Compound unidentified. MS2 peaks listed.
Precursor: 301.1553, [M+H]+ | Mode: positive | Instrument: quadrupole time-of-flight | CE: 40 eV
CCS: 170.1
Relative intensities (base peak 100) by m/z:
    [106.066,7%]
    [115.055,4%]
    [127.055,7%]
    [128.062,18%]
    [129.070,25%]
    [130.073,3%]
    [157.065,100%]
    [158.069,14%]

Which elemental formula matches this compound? C17H20N2O3
Predicted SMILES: O=C(NCC1(O)CCC1)NC(c1ccccc1)c1ccco1
